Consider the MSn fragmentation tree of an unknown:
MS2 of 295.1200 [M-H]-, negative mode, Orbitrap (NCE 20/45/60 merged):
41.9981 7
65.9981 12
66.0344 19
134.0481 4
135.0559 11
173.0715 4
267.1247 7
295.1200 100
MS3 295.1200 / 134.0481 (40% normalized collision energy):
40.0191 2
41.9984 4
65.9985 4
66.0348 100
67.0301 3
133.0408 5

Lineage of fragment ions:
C16H15N4O2-, minus C9H9N2O gives C7H6N2O-
1. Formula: C16H16N4O2
2. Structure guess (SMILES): c1c(C(=O)N2CCCc3ncccc32)nc(C2CC2)[nH]c1=O
